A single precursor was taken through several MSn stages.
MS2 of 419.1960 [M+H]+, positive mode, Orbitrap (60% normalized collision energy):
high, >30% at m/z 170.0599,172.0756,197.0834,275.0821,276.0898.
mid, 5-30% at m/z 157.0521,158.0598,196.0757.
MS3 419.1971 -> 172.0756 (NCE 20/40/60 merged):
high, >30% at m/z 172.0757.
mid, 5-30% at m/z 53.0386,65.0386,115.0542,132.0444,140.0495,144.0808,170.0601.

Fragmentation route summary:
C25H27N2O4+ -(C14H17NO3)-> C11H10NO+
Based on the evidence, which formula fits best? C25H26N2O4. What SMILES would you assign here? CCN1C(=CC=Cc2oc3ccccc3[n+]2CCCCCC(=O)[O-])Oc2ccccc21. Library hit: CY2.
